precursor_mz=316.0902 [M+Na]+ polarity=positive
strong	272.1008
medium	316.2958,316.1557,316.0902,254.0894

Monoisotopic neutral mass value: 293.1012. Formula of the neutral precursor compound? C13H15N3O5. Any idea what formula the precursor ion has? C13H15N3NaO5+. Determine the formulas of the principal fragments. 272.1008 C12H15N3NaO3+, 254.0894 C12H13N3NaO2+. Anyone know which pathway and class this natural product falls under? Alkaloids / Anthranilic acid alkaloids / Anthranillic acid derivatives. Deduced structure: OC(=O)CC(=O)NC(C)C(=O)Nc1ccccc1C(N)=O. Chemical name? 3-[[1-(2-carbamoylanilino)-1-oxopropan-2-yl]amino]-3-oxopropanoic acid. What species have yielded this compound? Penicillium chrysogenum. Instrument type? Orbitrap ID-X. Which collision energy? NCE 20.
